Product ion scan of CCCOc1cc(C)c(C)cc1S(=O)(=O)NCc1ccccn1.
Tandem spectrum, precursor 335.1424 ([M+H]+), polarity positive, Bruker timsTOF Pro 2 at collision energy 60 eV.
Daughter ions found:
# ProductMz | rel. int. | Annotation
77.039 | 337 | C6H5+
79.055 | 233 | 
91.055 | 1000 | C7H7+
92.050 | 579 | C6H6N+
92.062 | 510 | C7H8+
93.070 | 217 | C7H9+
97.011 | 59 | 
105.070 | 111 | C8H9+
107.050 | 127 | 
107.061 | 88 | C6H7N2+
109.066 | 133 | 
121.065 | 88 | C8H9O+
122.073 | 60 | C8H10O+
123.027 | 119 | C7H7S+
123.081 | 65 | C8H11O+
125.042 | 211 | C7H9S+
133.065 | 56 | C9H9O+
141.037 | 299 | C7H9OS+
165.037 | 118 | C9H9OS+
169.033 | 68 | C8H9O2S+
CCS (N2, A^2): 181.9
